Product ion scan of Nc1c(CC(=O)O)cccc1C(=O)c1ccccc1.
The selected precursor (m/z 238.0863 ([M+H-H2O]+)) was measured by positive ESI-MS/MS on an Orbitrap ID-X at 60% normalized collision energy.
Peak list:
strong: 104.049 [C7H6N+] 132.044 [C8H6NO+] 95.049 195.068 [C13H9NO+] 150.055 [C8H8NO2+] 167.073 [C12H9N+] 165.070 [C13H9+] 105.033 [C7H5O+] 210.091 [C14H12NO+]
medium: 77.038 [C6H5+] 209.083 [C14H11NO+]
